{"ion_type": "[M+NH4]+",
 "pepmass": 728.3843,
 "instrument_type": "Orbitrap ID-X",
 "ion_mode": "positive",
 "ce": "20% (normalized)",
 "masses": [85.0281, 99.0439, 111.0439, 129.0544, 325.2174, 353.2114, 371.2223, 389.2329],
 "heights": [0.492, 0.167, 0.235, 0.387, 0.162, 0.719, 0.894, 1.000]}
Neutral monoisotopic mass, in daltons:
710.3514
State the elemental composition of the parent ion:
C36H58NO14+
Label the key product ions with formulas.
389.2329 C23H33O5+; 371.2223 C23H31O4+; 353.2114 C23H29O3+; 129.0544 C6H9O3+; 85.0281 C4H5O2+
What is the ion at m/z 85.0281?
C4H5O2+
Neutral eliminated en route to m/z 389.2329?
C13H25NO9
Which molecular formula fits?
C36H54O14
rdbe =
10
Superclass/class:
Steroids and steroid derivatives / Steroid lactones
Pathway/superclass/class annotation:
Terpenoids > Steroids > Cardenolides
Groups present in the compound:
lactone; aldehyde; alcohol; methoxy; glycoside; steroid-type tetracycle
State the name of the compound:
Boivinide A
Resolved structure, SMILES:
COC1C(O)C(OC2CCC3(C=O)C(CCC4C3CCC3(C)C(C5=CC(=O)OC5)CCC43O)C2)OC(C)C1OC1OC(CO)C(O)C(O)C1O
In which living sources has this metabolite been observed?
Strophanthus boivinii, Apocynum cannabinum
